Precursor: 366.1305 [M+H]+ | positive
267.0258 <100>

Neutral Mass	365.1232
Formula	C17H23N3O2S2
Fragments	267.0258 C11H11N2O2S2+
Smiles	c12nc(SCC(=O)N3CCCCCC3)n(C)c(=O)c1c(C)c(C)s2
Name	2-{[2-(azepan-1-yl)-2-oxoethyl]sulfanyl}-3,5,6-trimethyl-3H,4H-thieno[2,3-d]pyrimidin-4-one
Instrument	Orbitrap ID-X
Collision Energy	20% (normalized)
